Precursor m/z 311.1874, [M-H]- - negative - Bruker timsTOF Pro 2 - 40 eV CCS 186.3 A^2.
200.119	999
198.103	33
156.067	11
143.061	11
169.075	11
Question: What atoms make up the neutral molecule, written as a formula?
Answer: C18H24N4O
Question: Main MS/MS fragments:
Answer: 200.119 C12H14N3-; 198.103 C12H12N3-
Question: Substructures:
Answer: urea, benzene ring, piperidine, imidazole
Question: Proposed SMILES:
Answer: C1(c2nc3ccccc3[nH]2)CCN(C(=O)NCC2CCC2)CC1
